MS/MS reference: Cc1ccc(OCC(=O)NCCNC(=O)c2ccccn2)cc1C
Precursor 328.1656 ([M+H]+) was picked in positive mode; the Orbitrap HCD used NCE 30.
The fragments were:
[123.055,5%] [124.039,4%] [135.080,10%] [148.087,26%] [149.071,100%] [160.087,12%] [178.098,7%] [188.082,7%] [205.134,9%] [206.118,55%] [310.155,12%] [328.166,7%]
